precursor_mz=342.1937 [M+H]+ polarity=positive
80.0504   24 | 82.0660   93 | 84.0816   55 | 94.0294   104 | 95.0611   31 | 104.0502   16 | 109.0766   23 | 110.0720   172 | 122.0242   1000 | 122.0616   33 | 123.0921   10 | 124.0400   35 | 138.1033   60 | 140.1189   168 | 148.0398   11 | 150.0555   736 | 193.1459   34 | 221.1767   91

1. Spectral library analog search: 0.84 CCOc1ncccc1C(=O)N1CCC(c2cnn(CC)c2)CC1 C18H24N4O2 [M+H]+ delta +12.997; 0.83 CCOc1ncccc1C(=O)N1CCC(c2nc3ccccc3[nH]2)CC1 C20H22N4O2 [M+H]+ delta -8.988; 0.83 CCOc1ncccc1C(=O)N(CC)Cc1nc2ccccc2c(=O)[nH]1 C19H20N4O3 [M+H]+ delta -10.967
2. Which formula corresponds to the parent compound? C18H23N5O2
3. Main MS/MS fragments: 150.0555 C8H8NO2+; 122.0242 C6H4NO2+; 110.0720 C5H8N3+; 94.0294 C5H4NO+; 82.0660 C5H8N+
4. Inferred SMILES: CCOc1ncccc1C(=O)N1CCC(N(C)c2cccnn2)CC1
5. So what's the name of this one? N-[1-(2-ethoxypyridine-3-carbonyl)piperidin-4-yl]-N-methylpyridazin-3-amine
6. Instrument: Bruker timsTOF Pro 2
7. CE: 40 eV
